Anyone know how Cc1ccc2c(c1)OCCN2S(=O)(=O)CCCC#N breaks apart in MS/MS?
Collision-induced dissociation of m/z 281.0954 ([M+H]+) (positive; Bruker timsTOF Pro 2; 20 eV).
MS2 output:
Major [>30%]: [149.084, 281.096]
Moderate [5-30%]: [148.076, 217.134]
